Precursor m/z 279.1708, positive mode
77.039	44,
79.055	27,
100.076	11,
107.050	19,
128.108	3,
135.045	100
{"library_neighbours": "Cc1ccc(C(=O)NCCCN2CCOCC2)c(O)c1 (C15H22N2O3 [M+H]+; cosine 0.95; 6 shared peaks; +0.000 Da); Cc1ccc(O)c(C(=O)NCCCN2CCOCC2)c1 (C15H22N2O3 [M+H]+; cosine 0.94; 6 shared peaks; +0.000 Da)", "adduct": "[M+H]+", "formula": "C15H22N2O3", "diagnostic_ions": "100.076 = methylene-morpholinium; 77.039 = phenyl", "rdbe": "6", "smiles": "C1CN(CCCNC(=O)c2cccc(C)c2O)CCO1", "name": "2-hydroxy-3-methyl-N-[3-(morpholin-4-yl)propyl]benzamide", "instrument": "Bruker timsTOF Pro 2", "collision_energy": "60 eV", "ccs": "164.6"}
